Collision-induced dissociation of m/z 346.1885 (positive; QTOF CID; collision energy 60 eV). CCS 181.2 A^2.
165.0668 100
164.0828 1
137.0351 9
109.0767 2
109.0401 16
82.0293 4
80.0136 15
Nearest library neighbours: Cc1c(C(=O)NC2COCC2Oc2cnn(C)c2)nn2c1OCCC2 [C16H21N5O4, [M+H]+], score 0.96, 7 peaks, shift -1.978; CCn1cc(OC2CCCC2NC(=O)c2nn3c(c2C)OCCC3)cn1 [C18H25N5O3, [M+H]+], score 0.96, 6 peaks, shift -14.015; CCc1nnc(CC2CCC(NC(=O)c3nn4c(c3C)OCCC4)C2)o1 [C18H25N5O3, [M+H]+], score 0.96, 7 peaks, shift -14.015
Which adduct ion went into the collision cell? [M+H]+
Monoisotopic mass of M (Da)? 345.1801
Formulas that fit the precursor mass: C17H23N5O3 (+3.3 ppm), C17H31NO2S2 (+4.6 ppm), C17H26ClF2N3 (+8.4 ppm), C10H28FN7OS2 (+9.1 ppm), C16H28ClF4N (-9.9 ppm); 37 CHNOPSFCl formulas within 10 ppm
Top-ranked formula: C17H23N5O3
Write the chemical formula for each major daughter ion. 165.0668 C8H9N2O2+; 109.0401 C5H5N2O+; 80.0136 C4H2NO+
Proposed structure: C1CCOc2c(C)c(C(=O)NC3CCC(Cc4nnc(C)o4)C3)nn21
